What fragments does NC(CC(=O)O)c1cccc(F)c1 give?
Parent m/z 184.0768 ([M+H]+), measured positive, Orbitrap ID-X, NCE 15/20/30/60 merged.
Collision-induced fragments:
above 30% of base peak: 97.0444 [C6H6F+],125.0393
5-30%: 43.0177 [C2H3O+],77.0382 [C6H5+],95.0488
below 5%: 103.0538 [C8H7+],149.0394 [C9H6FO+],167.0502 [C9H8FO2+]
